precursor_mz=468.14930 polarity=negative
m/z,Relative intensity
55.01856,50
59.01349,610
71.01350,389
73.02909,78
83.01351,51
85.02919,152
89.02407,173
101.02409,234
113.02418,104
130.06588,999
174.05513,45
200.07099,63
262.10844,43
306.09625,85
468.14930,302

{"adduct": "[M-H]-", "candidate_formulas": "C34H19N3 (-2.8 ppm), C26H20FN5O3 (+3.3 ppm), C13H27F3N5O8P (+3.5 ppm), C21H27NO11 (-3.9 ppm); 141 CHNOPSFCl formulas within 5 ppm", "formula": "C21H27NO11", "rdbe": "9", "class": "Indoles and derivatives / Indolyl carboxylic acids and derivatives", "groups": "carboxylic acid, alcohol, glycoside, benzene ring, indole", "smiles": "O=C(O)Cc1cn(C2OCC(O)C(O)C2OC2OC(CO)C(O)C(O)C2O)c2ccccc12", "instrument": "Orbitrap ID-X", "collision_energy": "NCE 20/30/45/60 merged"}
